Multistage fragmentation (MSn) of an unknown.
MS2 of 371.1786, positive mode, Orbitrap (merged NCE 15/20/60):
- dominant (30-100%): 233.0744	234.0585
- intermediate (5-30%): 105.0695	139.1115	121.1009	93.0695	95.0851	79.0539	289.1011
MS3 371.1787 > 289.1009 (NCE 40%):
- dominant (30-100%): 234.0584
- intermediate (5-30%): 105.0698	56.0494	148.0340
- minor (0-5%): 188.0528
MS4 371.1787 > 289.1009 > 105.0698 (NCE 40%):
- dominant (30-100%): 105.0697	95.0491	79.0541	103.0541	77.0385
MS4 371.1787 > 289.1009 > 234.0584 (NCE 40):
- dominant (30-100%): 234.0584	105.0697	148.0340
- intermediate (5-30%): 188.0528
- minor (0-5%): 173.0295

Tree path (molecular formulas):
C21H27N2O2S+ -(C6H10)-> C15H17N2O2S+ -(C7H8N2O2S)-> C8H9+
C21H27N2O2S+ -(C6H10)-> C15H17N2O2S+ -(C3H5N)-> C12H12NO2S+
Precursor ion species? [M+H]+. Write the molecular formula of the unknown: C21H26N2O2S. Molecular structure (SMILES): C1C(NC(=O)c2csc(Cc3ccc(C)cc3)n2)CCOC12CCCC2.
